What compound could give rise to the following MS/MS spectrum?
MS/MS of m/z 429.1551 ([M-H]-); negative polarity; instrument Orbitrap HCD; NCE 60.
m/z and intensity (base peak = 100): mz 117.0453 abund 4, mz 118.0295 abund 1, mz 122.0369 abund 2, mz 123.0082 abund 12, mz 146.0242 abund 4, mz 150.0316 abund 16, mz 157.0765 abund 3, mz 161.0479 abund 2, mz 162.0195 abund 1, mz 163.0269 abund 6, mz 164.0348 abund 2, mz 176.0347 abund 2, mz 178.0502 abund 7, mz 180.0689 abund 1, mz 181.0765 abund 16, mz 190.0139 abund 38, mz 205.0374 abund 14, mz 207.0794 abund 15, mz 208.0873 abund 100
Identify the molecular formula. C24H22N4O4
Which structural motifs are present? amide, methoxy, benzene ring, imidazole
Resolved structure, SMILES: COc1ccc(C(=O)NCC(=O)Nc2ccc(-n3cnc4ccccc43)cc2)cc1OC
